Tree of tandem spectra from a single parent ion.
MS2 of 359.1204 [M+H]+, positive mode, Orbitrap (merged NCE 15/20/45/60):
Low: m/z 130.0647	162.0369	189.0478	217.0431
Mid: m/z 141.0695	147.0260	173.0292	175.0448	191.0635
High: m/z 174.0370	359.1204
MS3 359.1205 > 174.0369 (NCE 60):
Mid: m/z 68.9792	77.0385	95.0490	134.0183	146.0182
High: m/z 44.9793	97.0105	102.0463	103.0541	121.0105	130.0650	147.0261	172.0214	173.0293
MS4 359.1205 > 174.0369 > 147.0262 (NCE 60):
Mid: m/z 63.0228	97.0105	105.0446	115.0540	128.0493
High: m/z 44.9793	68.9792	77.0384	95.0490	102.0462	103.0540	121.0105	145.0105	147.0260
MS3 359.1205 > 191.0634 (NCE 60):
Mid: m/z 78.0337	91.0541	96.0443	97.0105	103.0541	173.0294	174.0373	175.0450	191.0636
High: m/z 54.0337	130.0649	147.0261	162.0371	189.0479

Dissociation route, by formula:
C22H19N2OS+ -(C12H11NO)-> C10H8NS+ -(CHN)-> C9H7S+
C22H19N2OS+ -(C12H8O)-> C10H11N2S+
1. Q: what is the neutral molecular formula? C22H18N2OS
2. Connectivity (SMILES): O=C(Cc1cccc2ccccc12)NCc1cncc(-c2ccsc2)c1
